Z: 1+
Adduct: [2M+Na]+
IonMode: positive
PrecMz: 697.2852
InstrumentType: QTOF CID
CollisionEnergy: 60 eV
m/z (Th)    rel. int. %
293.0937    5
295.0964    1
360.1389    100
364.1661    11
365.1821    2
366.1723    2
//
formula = C18H21F2NO3
